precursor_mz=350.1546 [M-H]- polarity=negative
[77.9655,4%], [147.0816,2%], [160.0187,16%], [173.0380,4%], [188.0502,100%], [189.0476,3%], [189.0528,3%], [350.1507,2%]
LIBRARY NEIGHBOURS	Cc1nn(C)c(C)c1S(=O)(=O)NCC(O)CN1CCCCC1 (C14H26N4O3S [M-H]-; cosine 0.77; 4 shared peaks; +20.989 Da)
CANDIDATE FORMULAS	C11H24F3N3O6 (+0.4 ppm), C17H25N3O3S (+0.6 ppm), C11H26N7O2PS (+3.5 ppm), C16H30ClNO3S (-4.6 ppm), C11H23FN7O3P (+9.9 ppm); 49 CHNOPSFCl formulas within 10 ppm
FORMULA	C17H25N3O3S
FRAGMENTS	188.0502 C6H10N3O2S-; 173.0380 C6H9N2O2S-; 160.0187 C4H6N3O2S-; 77.9655 NO2S-
RDBE	7
SMILES	CCn1cc(S(=O)(=O)NCC(CC(C)O)c2ccccc2)nc1C
INSTRUMENT	Bruker timsTOF Pro 2
COLLISION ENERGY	20/40/60 eV combined
CCS	189.9
